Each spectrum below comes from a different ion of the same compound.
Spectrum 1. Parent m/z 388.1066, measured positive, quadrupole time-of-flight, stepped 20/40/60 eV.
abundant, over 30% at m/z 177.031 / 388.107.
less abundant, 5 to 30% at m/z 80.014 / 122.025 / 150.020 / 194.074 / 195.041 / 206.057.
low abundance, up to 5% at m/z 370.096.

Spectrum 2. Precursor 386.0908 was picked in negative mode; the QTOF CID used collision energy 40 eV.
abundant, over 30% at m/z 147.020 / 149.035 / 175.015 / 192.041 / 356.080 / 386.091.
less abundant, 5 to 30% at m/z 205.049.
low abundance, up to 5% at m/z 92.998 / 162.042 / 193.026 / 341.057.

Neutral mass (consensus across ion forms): 387.0993 from 388.1066 as [M+H]+, 387.0981 from 386.0908 as [M-H]-
Question: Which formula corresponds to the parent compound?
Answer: C19H18ClN3O4
Question: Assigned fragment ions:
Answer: from the [M-H]- precursor, 356.080 C18H15ClN3O3-; 192.041 C8H6N3O3-; 175.015 C8H3N2O3-; 149.035 C7H5N2O2-; 147.020 C7H3N2O2-
Question: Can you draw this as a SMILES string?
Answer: Cc1oc2nc[nH]c(=O)c2c1C(=O)N1CC(CO)C(c2ccc(Cl)cc2)C1
